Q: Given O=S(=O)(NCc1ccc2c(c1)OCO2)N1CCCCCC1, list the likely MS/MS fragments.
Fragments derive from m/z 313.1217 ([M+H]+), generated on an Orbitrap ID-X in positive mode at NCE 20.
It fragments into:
135.0437 [100], 191.0847 [42], 229.0270 [2], 257.0593 [13], 313.1203 [2]
